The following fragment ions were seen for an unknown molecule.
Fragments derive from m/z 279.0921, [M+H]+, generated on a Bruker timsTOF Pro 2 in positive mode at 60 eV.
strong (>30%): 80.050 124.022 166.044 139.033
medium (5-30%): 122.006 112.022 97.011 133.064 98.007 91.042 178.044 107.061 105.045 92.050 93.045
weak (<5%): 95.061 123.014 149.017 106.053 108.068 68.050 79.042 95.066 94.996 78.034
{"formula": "C12H14N4O2S", "smiles": "CCC(=O)NCC(=O)Nc1nc(-c2ccc[nH]2)cs1"}
